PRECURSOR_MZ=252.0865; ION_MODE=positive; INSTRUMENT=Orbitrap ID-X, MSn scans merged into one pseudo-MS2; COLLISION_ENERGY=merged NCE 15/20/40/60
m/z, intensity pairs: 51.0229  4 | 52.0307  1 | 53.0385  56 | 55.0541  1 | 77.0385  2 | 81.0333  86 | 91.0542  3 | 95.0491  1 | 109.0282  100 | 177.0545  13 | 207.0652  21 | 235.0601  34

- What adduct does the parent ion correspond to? [M+NH4]+
- Exact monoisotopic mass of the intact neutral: 234.0528
- Neutral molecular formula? C12H10O5
- Annotate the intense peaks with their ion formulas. 235.0601 C12H11O5+, 207.0652 C11H11O4+, 109.0282 C6H5O2+, 81.0333 C5H5O+, 53.0385 C4H5+
- Losses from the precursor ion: H3N (ammonia from the adduct) to 235.0601
- Which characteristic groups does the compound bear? aldehyde, furan
- Annotated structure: O=Cc1ccc(COCc2ccc(C=O)o2)o1
- Compound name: Cirsiumaldehyde
